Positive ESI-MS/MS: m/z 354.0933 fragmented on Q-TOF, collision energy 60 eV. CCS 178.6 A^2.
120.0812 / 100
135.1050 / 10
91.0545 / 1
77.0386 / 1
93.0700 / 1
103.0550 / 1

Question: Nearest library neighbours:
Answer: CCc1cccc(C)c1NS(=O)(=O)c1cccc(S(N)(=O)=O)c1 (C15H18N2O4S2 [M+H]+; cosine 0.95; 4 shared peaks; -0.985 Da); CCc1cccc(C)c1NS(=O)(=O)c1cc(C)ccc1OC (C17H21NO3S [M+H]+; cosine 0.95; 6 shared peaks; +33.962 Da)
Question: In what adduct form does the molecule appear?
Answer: [M+H]+
Question: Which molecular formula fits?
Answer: C17H20ClNO3S
Question: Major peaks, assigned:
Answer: 135.1050 C9H13N+, 120.0812 C8H10N+
Question: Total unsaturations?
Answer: 8
Question: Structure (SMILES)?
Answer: CCc1cccc(C)c1NS(=O)(=O)c1cc(Cl)c(C)cc1OC
